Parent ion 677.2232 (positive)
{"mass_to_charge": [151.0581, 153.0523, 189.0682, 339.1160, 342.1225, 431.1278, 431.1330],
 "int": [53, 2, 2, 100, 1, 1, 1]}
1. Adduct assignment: [2M+H]+
2. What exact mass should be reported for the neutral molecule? 338.1089
3. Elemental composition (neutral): C19H18N2O2S
4. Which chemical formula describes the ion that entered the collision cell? C38H37N4O4S2+
5. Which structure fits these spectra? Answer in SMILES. CSCC(NC(=O)c1cc2ccccc2c(=O)[nH]1)c1ccccc1
6. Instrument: Bruker timsTOF Pro 2
7. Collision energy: 20 eV
8. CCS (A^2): 271.1
